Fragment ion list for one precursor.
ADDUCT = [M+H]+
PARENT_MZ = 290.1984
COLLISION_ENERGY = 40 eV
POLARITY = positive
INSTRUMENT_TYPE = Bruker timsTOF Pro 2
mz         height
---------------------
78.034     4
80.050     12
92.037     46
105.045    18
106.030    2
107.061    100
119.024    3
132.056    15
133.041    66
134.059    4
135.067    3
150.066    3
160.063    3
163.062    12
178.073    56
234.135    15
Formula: C15H23N5O
Smiles: CCC(C)N(C(=O)c1cnc2c(c1)nnn2C)C(C)CC
